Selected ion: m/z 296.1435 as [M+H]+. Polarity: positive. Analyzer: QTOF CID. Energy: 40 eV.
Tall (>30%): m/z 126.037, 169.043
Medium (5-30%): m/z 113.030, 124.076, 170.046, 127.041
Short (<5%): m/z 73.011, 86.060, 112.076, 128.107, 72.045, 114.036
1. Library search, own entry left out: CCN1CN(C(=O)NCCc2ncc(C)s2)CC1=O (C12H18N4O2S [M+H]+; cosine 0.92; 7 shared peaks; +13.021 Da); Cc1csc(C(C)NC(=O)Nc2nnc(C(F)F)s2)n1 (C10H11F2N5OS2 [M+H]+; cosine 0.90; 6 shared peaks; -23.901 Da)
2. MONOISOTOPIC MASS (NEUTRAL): 295.1354
3. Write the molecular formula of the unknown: C14H21N3O2S
4. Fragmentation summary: 169.043 C7H9N2OS+, 126.037 C6H8NS+, 124.076 C7H10NO+, 113.030 C5H7NS+, 86.060 C4H8NO+
5. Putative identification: 3-cyclopropyl-N-[2-(4-methyl-1,3-thiazol-2-yl)ethyl]morpholine-4-carboxamide
6. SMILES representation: Cc1csc(CCNC(=O)N2CCOCC2C2CC2)n1
